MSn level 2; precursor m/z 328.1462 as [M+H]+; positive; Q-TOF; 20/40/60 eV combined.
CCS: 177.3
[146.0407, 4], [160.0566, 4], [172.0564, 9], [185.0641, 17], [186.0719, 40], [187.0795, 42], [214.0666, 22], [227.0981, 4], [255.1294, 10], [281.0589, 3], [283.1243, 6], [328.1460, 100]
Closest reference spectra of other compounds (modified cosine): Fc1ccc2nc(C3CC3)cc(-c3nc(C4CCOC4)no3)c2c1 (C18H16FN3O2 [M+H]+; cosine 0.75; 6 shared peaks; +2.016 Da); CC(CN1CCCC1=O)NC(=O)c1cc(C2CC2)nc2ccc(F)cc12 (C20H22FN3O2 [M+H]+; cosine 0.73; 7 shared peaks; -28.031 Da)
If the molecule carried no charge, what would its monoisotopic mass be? 327.1383
Suggest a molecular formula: C18H18FN3O2
Inferred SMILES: NC(=O)C1CCCN1C(=O)c1cc(C2CC2)nc2ccc(F)cc12
